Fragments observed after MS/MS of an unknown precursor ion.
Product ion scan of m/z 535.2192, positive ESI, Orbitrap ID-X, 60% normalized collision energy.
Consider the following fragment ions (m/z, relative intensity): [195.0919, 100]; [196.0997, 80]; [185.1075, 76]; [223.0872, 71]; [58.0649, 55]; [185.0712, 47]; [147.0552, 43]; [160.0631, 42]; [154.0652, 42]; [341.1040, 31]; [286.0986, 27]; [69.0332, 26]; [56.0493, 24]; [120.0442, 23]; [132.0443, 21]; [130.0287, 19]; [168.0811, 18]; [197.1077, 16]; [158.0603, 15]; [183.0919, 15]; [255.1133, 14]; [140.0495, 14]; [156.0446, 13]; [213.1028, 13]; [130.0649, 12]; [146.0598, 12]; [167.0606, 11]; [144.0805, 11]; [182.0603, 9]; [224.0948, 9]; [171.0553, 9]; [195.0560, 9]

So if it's [M+H]+, the molecule itself is 535.2192 - 1.0073 = 534.2119 Da.
5 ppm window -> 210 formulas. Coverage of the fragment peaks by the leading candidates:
C21H30N10O5S -0.4 ppm, 100%
C29H34N4O2S2 -0.7 ppm, 100%
C28H30N4O7 +0.9 ppm, 100%
Rather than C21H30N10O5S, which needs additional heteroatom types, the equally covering C28H30N4O7 is selected (+0.9 ppm, RDBE 16).
Diagnostic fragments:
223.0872 C14H11N2O+, loss of C14H20N2O6
185.1075 C12H13N2+, loss of C16H18N2O7
185.0712 C11H9N2O+, loss of C17H22N2O6
160.0631 C9H8N2O+, loss of C19H23N2O6
154.0652 C11H8N+, loss of C17H23N3O7
147.0552 C8H7N2O+, loss of C20H24N2O6
58.0649 C3H8N+, loss of C25H23N3O7
Hence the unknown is COC(=O)C(CC1(OC(=O)C(C)C)c2ccccc2N2C(=O)C(C)(C)N(O)C21)n1cnc2ccccc2c1=O, corresponding to C28H30N4O7.
What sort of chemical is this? Organic acids and derivatives > Carboxylic acids and derivatives > Amino acids, peptides, and analogues
